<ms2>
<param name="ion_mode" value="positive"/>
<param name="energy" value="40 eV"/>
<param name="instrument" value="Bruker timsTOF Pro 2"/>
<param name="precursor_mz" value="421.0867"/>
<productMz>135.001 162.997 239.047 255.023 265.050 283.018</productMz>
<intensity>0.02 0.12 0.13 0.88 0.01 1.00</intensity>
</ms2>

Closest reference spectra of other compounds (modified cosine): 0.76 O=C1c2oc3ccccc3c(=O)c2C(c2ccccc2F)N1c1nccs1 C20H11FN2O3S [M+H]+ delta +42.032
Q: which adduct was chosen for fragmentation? [M+H]+
Neutral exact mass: 420.0780
Possible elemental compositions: C23H18ClN2O2P (0.0 ppm), C15H16N8O3S2 (+1.8 ppm), C22H16N2O5S (+3.4 ppm), C25H21ClS2 (+5.0 ppm), C18H16F4O7 (-9.0 ppm); 285 CHNOPSFCl formulas within 10 ppm
Composition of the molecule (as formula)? C22H16N2O5S
Note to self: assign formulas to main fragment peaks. 283.018 C14H7N2O3S+; 255.023 C13H7N2O2S+
Annotation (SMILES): CCOc1cc(C2c3c(oc4ccccc4c3=O)C(=O)N2c2nccs2)ccc1O
